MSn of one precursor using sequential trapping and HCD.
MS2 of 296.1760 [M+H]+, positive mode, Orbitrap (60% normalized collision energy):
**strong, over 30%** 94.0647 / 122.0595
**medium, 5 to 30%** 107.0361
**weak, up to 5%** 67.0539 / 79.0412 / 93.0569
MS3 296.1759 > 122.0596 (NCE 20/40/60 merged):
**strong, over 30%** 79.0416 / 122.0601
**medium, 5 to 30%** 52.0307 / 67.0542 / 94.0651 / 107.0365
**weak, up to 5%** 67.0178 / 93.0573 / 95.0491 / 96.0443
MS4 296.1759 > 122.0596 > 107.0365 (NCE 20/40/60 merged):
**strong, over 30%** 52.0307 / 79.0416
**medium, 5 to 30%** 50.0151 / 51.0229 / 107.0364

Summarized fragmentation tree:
C18H22N3O+ -(C11H14N2)-> C7H8NO+ -(CH3)-> C6H5NO+
- what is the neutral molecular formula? C18H21N3O
- Write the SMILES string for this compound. CCc1[nH]ccc1C(=O)N1CCN(C2CC2)c2ccccc21
